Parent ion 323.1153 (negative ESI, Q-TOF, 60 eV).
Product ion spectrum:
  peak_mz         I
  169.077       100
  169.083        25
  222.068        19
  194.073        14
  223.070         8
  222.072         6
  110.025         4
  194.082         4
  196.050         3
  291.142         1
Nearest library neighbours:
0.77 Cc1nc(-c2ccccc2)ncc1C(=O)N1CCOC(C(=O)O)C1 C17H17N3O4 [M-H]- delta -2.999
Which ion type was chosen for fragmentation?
[M-H]-
Elemental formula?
C17H16N4O3
Q: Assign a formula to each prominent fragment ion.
222.068 C13H8N3O-; 196.050 C11H6N3O-; 194.073 C12H8N3-; 169.077 C11H9N2-; 110.025 C5H4NO2-
Structural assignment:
Cc1nc(-c2ccccc2)ncc1C(=O)NC1CCC(=O)NC1=O
